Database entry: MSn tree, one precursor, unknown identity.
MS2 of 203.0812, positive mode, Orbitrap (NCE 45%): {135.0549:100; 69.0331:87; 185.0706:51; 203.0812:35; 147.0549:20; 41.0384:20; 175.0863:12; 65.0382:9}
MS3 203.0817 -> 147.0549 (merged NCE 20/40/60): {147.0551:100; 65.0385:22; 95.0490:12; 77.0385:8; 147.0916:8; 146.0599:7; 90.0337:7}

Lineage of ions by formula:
C11H11N2O2+ -(C3H4O)-> C8H7N2O+
1. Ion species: [M+H-H2O]+
2. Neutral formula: C11H12N2O3
3. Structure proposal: O=C(O)CCCNc1nc2ccccc2o1
4. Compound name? 4-[(1,3-benzoxazol-2-yl)amino]butanoic acid
